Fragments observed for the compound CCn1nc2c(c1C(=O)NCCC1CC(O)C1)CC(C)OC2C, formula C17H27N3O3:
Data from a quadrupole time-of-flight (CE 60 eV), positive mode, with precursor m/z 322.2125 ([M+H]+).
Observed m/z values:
Ion m/z,I,Annotation
135.056,1.00,C7H7N2O+
179.082,0.24,C9H11N2O2+
80.051,0.16,C5H6N+
107.061,0.09,C6H7N2+
109.077,0.08,C6H9N2+
77.040,0.08,C6H5+
135.092,0.04,C8H11N2+
137.109,0.04,C8H13N2+
81.046,0.03,
67.019,0.03,C4H3O+
